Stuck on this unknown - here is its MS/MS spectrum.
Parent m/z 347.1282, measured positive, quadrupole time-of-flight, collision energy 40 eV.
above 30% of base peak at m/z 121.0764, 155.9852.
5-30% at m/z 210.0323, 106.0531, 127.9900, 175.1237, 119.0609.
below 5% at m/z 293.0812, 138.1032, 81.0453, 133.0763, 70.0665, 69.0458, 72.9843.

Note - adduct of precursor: [M+H]+. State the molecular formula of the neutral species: C17H19ClN4O2. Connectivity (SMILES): C1(COc2ncc(C(=O)N3CCCC3c3ncc[nH]3)cc2Cl)CC1. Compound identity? 3-chloro-2-(cyclopropylmethoxy)-5-[2-(1H-imidazol-2-yl)pyrrolidine-1-carbonyl]pyridine.
